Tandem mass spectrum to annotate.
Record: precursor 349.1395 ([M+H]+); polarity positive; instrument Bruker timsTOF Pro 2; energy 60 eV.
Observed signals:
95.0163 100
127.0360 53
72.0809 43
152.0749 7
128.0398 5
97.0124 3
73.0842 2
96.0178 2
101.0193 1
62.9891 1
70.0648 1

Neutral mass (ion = [M+H]+): 349.1395 - 1.0073 = 348.1322 Da.
Got 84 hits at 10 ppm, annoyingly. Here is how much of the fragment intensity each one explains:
C13H16F4N6O +0.1 ppm, 99%
C15H22F2N2O3S +0.9 ppm, 98%
C10H20N8O4S -1.7 ppm, 99%
C15H20ClF3N4 -1.8 ppm, 99%
C14H21FN2O7 -3.0 ppm, 99%
The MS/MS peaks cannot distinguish C15H22F2N2O3S from C13H16F4N6O. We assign C15H22F2N2O3S (+0.9 ppm error, RDBE 5).
Product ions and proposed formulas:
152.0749 C5H14NO2S+, loss of C10H9F2NO
127.0360 C7H5F2+, loss of C8H18N2O3S
95.0163 C2H7O2S+, loss of C13H16F2N2O
72.0809 C4H10N+, loss of C11H13F2NO3S
Annotated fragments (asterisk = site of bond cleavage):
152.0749 *N(C)C(C)CS(C)(=O)=O
127.0360 *C(*)c1ccc(F)c(F)c1
95.0163 *CS(C)(=O)=O
72.0809 *CC(C)N(*)C
Our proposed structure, CC(CNC(=O)N(C)C(C)CS(C)(=O)=O)c1ccc(F)c(F)c1, matches the formula C15H22F2N2O3S.
